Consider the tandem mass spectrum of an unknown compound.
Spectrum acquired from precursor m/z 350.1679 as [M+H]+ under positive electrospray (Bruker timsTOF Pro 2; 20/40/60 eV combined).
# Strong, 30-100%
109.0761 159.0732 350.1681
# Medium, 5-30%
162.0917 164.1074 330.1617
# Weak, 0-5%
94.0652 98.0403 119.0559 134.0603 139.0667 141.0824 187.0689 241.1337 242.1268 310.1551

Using [M+H]+, the arithmetic 350.1679 - 1.0073 gives 349.1606 Da for M.
Mass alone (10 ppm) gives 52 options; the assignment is C18H21F2N3O2, error +1.3 ppm, RDBE 9.
Main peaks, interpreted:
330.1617 C18H21FN3O2+, loss of hydrogen fluoride (FH)
187.0689 C8H9F2N2O+, loss of C10H13NO
164.1074 C10H14NO+, loss of C8H8F2N2O
162.0917 C10H12NO+, loss of C8H10F2N2O
159.0732 C7H9F2N2+, loss of C11H13NO2
141.0824 C7H10FN2+, loss of C11H12FNO2
139.0667 C7H8FN2+, loss of C11H14FNO2
134.0603 C8H8NO+, loss of C10H14F2N2O
109.0761 C6H9N2+, loss of C12H13F2NO2
In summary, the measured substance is Cc1ccc2c(c1)OC(C)CN2C(=O)Cc1c(C)nn(C(F)F)c1C, of composition C18H21F2N3O2.
